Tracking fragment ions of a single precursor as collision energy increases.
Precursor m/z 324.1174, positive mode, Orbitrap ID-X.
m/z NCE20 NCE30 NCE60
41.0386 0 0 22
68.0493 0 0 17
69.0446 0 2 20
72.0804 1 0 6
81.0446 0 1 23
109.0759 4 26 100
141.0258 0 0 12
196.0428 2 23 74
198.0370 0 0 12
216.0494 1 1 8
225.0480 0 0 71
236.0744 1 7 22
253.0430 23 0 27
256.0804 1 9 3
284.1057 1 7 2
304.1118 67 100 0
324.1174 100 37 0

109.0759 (C6H9N2+) becomes the base peak at high energy, while 324.1174 (C13H13F3N7+) holds that role at low energy.
ADDUCT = [M+H]+
FRAGMENTS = 304.1118 C13H12F2N7+; 236.0744 C10H8F2N5+; 196.0428 C7H4F2N5+; 109.0759 C6H9N2+; 81.0446 C4H5N2+; 69.0446 C3H5N2+; 68.0493 C4H6N+; 41.0386 C3H5+
FORMULA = C13H12F3N7
SMILES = c1nccn1CC1CN(c2ccc3nnc(C(F)(F)F)n3n2)C1
